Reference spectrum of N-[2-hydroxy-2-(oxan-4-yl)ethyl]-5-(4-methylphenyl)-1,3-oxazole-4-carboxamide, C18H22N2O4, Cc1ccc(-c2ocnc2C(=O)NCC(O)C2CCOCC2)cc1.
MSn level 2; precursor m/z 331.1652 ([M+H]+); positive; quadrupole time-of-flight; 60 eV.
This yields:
m/z: 146.061; 91.054; 119.050; 130.066; 103.055; 158.060; 77.039; 118.066; 128.051; 117.058; 118.042; 186.055; 89.039
Rel. Int.: 100; 52; 46; 38; 36; 7; 6; 5; 4; 4; 3; 2; 2
CCS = 182.0
